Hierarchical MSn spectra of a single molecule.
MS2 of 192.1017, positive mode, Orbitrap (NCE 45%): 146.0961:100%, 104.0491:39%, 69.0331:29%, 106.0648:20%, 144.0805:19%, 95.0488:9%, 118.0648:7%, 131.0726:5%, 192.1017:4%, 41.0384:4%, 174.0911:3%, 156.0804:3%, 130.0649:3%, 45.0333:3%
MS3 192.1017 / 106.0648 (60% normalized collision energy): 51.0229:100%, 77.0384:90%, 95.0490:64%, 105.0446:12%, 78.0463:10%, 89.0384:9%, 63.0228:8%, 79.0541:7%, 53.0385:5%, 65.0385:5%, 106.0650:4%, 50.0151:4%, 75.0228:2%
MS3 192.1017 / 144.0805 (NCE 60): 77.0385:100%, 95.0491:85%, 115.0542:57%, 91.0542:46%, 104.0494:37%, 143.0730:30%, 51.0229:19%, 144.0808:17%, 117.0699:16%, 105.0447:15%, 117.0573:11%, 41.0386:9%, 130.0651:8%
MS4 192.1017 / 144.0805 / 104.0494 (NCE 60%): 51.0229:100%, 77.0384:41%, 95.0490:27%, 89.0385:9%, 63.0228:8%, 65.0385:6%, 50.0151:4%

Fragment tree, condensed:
C11H14NO2+, minus C4H6O2 gives C7H8N+
C11H14NO2+, minus CH4O2 gives C10H10N+, minus C3H4 gives C7H6N+
Q: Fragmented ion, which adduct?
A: [M+H]+
Q: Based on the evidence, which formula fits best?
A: C11H13NO2
Q: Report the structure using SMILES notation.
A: O=C(O)C1CCN(c2ccccc2)C1
